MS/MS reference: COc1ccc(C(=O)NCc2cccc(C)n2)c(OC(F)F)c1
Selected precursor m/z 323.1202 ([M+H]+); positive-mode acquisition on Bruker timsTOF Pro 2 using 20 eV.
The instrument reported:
STRONG (above 30% of base peak): m/z 201.0361; 323.1208
MEDIUM (5-30%): m/z 283.1079; 305.1098
WEAK (below 5%): m/z 106.0654; 255.1129
CCS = 171.7
